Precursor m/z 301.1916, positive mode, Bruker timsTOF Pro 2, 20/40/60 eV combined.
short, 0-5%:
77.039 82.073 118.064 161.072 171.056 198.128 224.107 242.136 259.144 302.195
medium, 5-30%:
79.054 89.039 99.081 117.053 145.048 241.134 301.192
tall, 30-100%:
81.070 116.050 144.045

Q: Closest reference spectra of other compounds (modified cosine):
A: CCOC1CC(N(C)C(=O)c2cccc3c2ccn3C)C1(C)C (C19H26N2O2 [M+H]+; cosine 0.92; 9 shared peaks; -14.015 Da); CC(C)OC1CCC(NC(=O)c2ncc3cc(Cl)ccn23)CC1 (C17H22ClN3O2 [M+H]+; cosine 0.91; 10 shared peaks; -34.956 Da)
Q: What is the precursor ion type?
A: [M+H]+
Q: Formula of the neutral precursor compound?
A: C18H24N2O2
Q: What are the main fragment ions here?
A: 144.045 C9H6NO+, 116.050 C8H6N+, 99.081 C6H11O+, 81.070 C6H9+, 79.054 C6H7+
Q: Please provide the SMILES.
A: CC(C)OC1CC(NC(=O)c2cccc3cc[nH]c23)C1(C)C
